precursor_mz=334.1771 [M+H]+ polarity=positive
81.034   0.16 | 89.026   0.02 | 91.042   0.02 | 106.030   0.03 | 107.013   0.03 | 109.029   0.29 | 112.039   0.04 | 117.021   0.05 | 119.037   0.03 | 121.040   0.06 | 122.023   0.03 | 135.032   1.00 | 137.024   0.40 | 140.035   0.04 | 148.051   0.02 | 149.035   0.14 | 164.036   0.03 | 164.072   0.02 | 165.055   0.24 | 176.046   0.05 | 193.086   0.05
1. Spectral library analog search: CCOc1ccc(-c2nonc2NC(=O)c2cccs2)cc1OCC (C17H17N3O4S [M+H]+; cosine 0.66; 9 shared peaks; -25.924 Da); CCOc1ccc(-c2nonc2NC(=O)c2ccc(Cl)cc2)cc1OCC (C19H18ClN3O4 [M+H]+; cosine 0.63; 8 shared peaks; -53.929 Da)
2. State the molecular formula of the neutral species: C17H23N3O4
3. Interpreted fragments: 149.035 C7H5N2O2+; 81.034 C5H5O+
4. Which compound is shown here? N-[4-(3,4-diethoxyphenyl)-1,2,5-oxadiazol-3-yl]-3-methylbutanamide
5. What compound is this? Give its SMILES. CCOc1ccc(-c2nonc2NC(=O)CC(C)C)cc1OCC
6. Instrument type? Bruker timsTOF Pro 2
7. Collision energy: 60 eV
8. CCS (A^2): 184.4
